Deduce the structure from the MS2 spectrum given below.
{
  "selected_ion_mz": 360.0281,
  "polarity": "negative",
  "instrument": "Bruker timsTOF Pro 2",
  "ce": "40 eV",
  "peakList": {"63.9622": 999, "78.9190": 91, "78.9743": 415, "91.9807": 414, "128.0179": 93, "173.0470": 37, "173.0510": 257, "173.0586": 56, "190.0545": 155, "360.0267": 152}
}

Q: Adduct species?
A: [M-H]-
Q: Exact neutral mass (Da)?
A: 361.0347
Q: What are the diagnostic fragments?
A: 78.9190 = bromide
Q: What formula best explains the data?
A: C14H20BrNO3S
Q: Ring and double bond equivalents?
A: 5
Q: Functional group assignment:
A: sulfonamide; benzene ring; aryl bromide
Q: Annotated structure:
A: O=S(=O)(Cc1ccc(Br)cc1)NCCC1CCCCO1
